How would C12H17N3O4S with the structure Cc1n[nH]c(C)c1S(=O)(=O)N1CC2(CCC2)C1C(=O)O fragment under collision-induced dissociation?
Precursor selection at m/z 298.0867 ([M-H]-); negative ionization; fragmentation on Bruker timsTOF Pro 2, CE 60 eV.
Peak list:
(63.961 0.02) (77.965 0.19) (94.053 0.65) (95.061 1.00) (110.047 0.09) (111.044 0.03) (122.073 0.03) (140.072 0.03) (158.015 0.07)
